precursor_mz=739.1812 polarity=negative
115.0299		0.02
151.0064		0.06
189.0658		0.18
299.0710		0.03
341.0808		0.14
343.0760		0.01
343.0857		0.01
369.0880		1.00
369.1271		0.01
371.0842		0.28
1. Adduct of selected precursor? [2M-H]-
2. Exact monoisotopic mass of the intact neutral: 370.0945
3. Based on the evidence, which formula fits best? C17H15ClN6O2
4. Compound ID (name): 2-chloro-N-(3-acetamido-4-methylphenyl)-4-(1H-1,2,3,4-tetrazol-1-yl)benzamide
5. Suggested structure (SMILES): CC(=O)Nc1cc(NC(=O)c2ccc(-n3cnnn3)cc2Cl)ccc1C
6. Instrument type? Bruker timsTOF Pro 2
7. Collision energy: 40 eV
8. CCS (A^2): 257.9
